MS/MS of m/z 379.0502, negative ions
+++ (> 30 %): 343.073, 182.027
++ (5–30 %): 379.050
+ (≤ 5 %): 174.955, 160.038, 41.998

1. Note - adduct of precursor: [M+Cl]-
2. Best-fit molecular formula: C15H15F3N2O2S
3. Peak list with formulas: 343.073 C15H14F3N2O2S-, 182.027 C8H8NO2S-, 41.998 CNO-
4. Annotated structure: C(=O)(NCC(C)(O)c1cccs1)Nc1cccc(C(F)(F)F)c1
5. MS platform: Orbitrap ID-X
6. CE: NCE 20
